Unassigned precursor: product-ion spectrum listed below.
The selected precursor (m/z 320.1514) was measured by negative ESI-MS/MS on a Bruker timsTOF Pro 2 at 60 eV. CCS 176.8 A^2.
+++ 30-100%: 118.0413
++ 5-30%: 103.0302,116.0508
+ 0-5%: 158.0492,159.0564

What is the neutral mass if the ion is [M-H]-? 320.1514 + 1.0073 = 321.1587 Da.
25 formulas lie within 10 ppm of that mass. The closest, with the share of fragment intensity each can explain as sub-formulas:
C18H19N5O -0.9 ppm, 100%
C13H19F4N5 +3.2 ppm, 100%
C15H20FN5O2 -4.4 ppm, 100%
C16H24N3O2P -6.0 ppm, 100%
Fragment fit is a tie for C18H19N5O and C13H19F4N5. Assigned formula C18H19N5O (-0.9 ppm, RDBE 12).
Fragments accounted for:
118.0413 C6H4N3-, loss of C12H14N2O
116.0508 C8H6N-, loss of C10H12N4O
103.0302 C6H3N2-, loss of C12H15N3O
Bond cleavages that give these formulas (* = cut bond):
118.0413 *Nc1ccncc1C#N
103.0302 *c1ccncc1C#N
Solution: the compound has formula C18H19N5O and SMILES CCN1C(=O)CC(CNc2ccncc2C#N)C1c1cccnc1.
Stereochemical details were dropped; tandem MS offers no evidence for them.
